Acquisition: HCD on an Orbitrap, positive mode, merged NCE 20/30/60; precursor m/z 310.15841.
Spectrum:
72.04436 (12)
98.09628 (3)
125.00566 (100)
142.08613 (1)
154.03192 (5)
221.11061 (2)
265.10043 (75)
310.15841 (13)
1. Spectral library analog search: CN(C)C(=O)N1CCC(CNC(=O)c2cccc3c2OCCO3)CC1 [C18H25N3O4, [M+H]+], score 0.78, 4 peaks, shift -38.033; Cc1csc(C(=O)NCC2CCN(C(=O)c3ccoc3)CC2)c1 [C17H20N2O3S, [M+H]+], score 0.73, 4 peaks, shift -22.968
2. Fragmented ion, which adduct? [M+H]+
3. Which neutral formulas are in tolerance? C15H23N3O2S (+0.1 ppm), C15H20F5N (-1.5 ppm), C10H24ClN7S (+2.9 ppm), C10H18F3N7O (-4.4 ppm); 11 CHNOPSFCl formulas within 5 ppm
4. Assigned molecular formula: C15H23N3O2S
5. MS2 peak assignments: 265.10043 C13H17N2O2S+, 125.00566 C6H5OS+, 72.04436 C3H6NO+
6. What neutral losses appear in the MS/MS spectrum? C2H7N (dimethylamine or ethylamine) to 265.10043
7. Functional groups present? amide, urea, piperidine, thiophene
8. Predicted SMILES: Cc1csc(C(=O)NCC2CCN(C(=O)N(C)C)CC2)c1
